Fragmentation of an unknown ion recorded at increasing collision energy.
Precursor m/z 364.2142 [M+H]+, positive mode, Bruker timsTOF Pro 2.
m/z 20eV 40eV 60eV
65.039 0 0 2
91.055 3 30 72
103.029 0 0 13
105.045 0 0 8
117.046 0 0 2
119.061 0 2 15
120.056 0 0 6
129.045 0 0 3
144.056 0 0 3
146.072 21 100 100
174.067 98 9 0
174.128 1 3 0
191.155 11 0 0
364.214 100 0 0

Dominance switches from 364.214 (C21H26N5O+) to 146.072 (C8H8N3+) across the collision energy range.
{"formula": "C21H25N5O", "smiles": "CN(CC(=O)NC1CCN(Cc2ccccc2)CC1)c1ccc(C#N)cn1"}
